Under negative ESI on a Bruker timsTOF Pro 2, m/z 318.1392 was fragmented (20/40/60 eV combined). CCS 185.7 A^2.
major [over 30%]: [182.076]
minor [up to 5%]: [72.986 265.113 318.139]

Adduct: [M-H]-
Neutral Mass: 319.1467
Formula: C15H21N5OS
Fragments: 182.076 C8H12N3S-
Smiles: N#CCCN(C(=O)Nc1nnc(C2CCCCC2)s1)C1CC1
